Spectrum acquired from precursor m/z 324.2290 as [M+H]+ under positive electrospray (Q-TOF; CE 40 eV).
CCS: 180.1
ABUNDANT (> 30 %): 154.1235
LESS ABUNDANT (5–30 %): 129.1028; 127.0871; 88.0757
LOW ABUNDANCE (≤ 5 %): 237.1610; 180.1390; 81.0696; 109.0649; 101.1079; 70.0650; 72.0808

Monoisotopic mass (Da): 323.2209
Give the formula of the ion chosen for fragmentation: C17H30N3O3+
List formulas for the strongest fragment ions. 154.1235 C9H16NO+; 129.1028 C6H13N2O+; 127.0871 C6H11N2O+
Which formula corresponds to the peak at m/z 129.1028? C6H13N2O+
Identify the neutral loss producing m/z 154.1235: C8H14N2O2
Give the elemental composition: C17H29N3O3
Unsaturation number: 5
functional_groups: amide, lactam, tertiary amine, piperazine, morpholine
Tentative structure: C1CN(C2(CC(=O)N3CC(=O)N(C)C(C)C3)CCCC2)CCO1
